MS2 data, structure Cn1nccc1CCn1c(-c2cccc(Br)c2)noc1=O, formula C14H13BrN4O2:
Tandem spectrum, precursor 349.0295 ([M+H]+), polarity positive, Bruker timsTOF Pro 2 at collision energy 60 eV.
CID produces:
109.0764 100 C6H9N2+
82.0661 10
80.0506 8 C5H6N+
83.0620 8 C4H7N2+
67.0426 6
94.0528 6 C5H6N2+
154.9494 4 C6H4Br+
81.0453 3 C4H5N2+
95.0600 3 C5H7N2+
92.0497 3 C6H6N+
